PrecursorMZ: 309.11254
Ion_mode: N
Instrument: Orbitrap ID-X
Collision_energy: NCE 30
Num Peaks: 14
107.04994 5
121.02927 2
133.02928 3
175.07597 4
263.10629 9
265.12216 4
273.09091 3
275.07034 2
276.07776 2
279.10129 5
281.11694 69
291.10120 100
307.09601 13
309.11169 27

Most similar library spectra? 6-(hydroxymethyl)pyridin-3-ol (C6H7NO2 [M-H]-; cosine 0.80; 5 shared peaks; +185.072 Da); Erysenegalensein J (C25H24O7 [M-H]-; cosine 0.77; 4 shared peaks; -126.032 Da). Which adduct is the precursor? [M-H]-. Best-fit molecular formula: C19H18O4. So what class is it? Phenanthrols. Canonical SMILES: CC1Cc2ccc3c(c2C(O)C1)C(=O)c1cccc(O)c1C3O. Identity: 1,7,8-trihydroxy-3-methyl-2,3,4,7-tetrahydro-1H-benzo[a]anthracen-12-one.
